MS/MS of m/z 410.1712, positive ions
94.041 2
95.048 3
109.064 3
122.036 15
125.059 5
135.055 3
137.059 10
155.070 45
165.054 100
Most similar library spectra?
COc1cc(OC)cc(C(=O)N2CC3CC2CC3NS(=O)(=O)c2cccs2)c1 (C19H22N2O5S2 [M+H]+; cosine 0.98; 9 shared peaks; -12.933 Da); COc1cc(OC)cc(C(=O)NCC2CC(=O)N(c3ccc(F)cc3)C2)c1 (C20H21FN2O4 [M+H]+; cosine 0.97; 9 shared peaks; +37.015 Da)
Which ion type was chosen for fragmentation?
[M+H]+
Which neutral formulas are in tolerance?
C22H23N3O5 (+0.4 ppm), C23H27N3S2 (-1.8 ppm), C11H26ClF2N7O5 (-3.1 ppm); 64 CHNOPSFCl formulas within 5 ppm
Q: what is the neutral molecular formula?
C22H23N3O5
Identify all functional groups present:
amide; methoxy; benzene ring; pyrrolidine
Structure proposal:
COc1ccc(-c2noc(C3CCCN3C(=O)c3c(OC)cccc3OC)n2)cc1
Name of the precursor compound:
5-[1-(2,6-DIMETHOXYBENZOYL)PYRROLIDIN-2-YL]-3-(4-METHOXYPHENYL)-1,2,4-OXADIAZOLE
Instrument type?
Orbitrap ID-X
CE:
NCE 60
